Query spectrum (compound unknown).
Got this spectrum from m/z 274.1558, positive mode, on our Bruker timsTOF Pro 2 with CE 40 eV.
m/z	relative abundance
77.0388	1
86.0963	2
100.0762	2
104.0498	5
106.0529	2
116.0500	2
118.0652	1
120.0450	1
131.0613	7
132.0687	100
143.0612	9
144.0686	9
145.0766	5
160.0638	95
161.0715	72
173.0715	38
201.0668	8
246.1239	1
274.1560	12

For [M+H]+ the neutral molecule weighs 274.1558 - 1.0073 = 273.1485.
13 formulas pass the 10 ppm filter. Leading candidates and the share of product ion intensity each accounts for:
C8H19N9S +0.4 ppm, 32%
C15H19N3O2 +2.9 ppm, 97%
C10H20ClN7 +6.0 ppm, 28%
C8H16FN9O +8.6 ppm, 92%
m/z 201.0668 -> C11H9N2O2+ (from C15H19N3O2); no match within C8H16FN9O.
The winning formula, C15H19N3O2, shows a +2.9 ppm deviation and RDBE 8.
Explained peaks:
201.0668 C11H9N2O2+, loss of diethylamine (C4H11N)
173.0715 C10H9N2O+, loss of C5H11NO
161.0715 C9H9N2O+, loss of C6H11NO
160.0638 C9H8N2O+, loss of C6H12NO
145.0766 C9H9N2+, loss of C6H11NO2
144.0686 C9H8N2+, loss of C6H12NO2
143.0612 C9H7N2+, loss of C6H13NO2
132.0687 C8H8N2+, loss of C7H12NO2
131.0613 C8H7N2+, loss of C7H13NO2
ID: CCN(CC)C(=O)COc1cccc(-n2ccnc2)c1  FORMULA: C15H19N3O2
